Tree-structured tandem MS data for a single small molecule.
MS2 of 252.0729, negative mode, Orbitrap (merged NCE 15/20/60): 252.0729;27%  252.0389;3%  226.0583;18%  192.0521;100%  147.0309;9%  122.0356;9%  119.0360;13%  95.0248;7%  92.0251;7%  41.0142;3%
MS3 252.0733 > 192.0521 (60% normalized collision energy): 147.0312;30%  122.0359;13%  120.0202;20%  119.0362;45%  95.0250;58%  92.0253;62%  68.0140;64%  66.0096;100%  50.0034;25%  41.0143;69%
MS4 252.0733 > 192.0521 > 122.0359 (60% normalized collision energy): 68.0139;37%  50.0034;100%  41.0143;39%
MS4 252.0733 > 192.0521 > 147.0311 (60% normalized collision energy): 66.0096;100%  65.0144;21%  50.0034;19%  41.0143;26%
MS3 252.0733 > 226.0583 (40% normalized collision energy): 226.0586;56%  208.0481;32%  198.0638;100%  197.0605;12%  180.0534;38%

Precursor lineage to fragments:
C9H10N5O4- -(C2H4O2)-> C7H6N5O2- -(CH3NO)-> C6H3N4O-
C9H10N5O4- -(C2H2)-> C7H8N5O4-
ADDUCT: [M-H]-
FORMULA: C9H11N5O4
CLASS: Pterins and derivatives
SMILES: OCC(O)C(O)c1cnc2[nH]c(N)nc(=O)c2n1
NAME: neopterin
